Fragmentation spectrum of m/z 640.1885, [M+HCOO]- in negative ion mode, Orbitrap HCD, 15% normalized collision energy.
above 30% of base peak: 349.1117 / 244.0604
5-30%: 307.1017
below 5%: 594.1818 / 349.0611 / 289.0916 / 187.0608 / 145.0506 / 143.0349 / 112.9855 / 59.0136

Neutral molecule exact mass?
595.1901
Proposed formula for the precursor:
C28H34NO16-
Annotated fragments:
289.0916 C12H17O8-; 244.0604 C13H10NO4-
How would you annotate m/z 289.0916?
C12H17O8-
Lost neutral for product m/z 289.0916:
C16H17NO8
Which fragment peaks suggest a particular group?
59.0136 = acetate or sugar cross-ring ion
Give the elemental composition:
C27H33NO14
Anyone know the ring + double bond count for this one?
12
What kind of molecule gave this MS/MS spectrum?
Organic oxygen compounds > Organooxygen compounds > Carbohydrates and carbohydrate conjugates
Which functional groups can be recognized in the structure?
ester, alcohol, methoxy, glycoside, benzene ring, pyridine, furan
Which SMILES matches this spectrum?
COc1c2ccoc2nc2c(OC)c(OC3OC(C)C(O)C(OC4OC(CO)C(O)C(O)C4O)C3OC(C)=O)ccc12
Identified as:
Haplosidine
